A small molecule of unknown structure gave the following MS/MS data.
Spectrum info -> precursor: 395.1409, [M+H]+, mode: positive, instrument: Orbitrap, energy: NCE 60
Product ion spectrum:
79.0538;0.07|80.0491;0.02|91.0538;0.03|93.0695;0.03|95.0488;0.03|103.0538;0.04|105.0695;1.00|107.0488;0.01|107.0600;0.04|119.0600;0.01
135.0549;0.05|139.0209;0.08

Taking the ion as [M+H]+, the neutral mass is 395.1409 - 1.0073 = 394.1336 Da.
Formula: C22H22N2O3S, -3.8 ppm, RDBE 13 (one of 75 candidates at 5 ppm).
MS2 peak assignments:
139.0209 C7H7OS+, loss of C15H16N2O2
135.0549 C7H7N2O+, loss of C15H16O2S
107.0600 C6H7N2+, loss of C16H16O3S
105.0695 C8H9+, loss of C14H14N2O3S
103.0538 C8H7+, loss of C14H16N2O3S
95.0488 C6H7O+, loss of C16H16N2O2S
91.0538 C7H7+, loss of C15H16N2O3S; benzyl/tropylium
79.0538 C6H7+, loss of C16H16N2O3S
Proposed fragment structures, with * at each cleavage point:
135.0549 *NN=Cc1cccc(O*)c1
105.0695 *Cc1ccc(C)cc1
103.0538 *Cc1ccc(C)cc1
95.0488 *Oc1cccc(*)c1
Final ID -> Cc1ccc(COc2cccc(C=NNS(=O)(=O)c3ccc(C)cc3)c2)cc1 | C22H22N2O3S
